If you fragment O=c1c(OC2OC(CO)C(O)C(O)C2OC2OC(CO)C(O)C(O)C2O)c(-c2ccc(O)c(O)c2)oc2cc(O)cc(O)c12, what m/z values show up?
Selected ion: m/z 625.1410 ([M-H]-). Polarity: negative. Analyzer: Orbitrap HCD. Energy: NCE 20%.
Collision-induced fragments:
strong: 625.1387
medium: 300.0262
weak: 301.0331 178.9976
